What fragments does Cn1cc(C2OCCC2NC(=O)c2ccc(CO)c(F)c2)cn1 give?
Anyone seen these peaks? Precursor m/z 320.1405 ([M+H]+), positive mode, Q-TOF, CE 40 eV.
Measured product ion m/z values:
* 95.061 <0.03>
* 97.045 <0.07>
* 105.034 <0.02>
* 107.029 <0.26>
* 109.043 <0.04>
* 125.040 <0.06>
* 150.103 <0.03>
* 153.035 <1.00>
Ion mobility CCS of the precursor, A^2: 182.9
